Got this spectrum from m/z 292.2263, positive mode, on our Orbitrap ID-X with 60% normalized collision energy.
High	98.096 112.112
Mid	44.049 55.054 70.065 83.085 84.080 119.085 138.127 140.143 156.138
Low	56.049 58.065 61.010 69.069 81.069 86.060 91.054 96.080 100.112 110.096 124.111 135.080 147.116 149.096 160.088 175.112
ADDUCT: [M+H]+
NEUTRAL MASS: 291.2198
FORMULA: C18H29NO2
FRAGMENTS: 112.112 C7H14N+, 98.096 C6H12N+, 44.049 C2H6N+
SMILES: Cc1cc(C)c(C)c(OCC(O)CN2CCCCC2C)c1
